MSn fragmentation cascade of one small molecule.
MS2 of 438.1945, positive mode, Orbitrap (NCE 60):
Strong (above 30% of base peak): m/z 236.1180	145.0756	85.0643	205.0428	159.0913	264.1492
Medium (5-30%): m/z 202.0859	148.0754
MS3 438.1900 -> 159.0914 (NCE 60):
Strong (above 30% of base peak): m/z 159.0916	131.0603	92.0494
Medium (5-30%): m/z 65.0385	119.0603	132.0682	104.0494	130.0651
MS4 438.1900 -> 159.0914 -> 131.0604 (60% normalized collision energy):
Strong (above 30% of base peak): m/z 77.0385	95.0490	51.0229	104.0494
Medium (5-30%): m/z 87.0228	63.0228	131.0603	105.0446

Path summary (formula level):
C23H28N5O2S+ -(C13H17N3O2S)-> C10H11N2+ -(C2H4)-> C8H7N2+
ADDUCT: [M+H]+
FORMULA: C23H27N5O2S
SMILES: c1(CCc2cccc(NS(=O)(=O)c3cnn(CC)c3)c2)nc2ccccc2n1CCC
NAME: 1-ETHYL-N-{3-[2-(1-PROPYL-1H-1,3-BENZODIAZOL-2-YL)ETHYL]PHENYL}-1H-PYRAZOLE-4-SULFONAMIDE
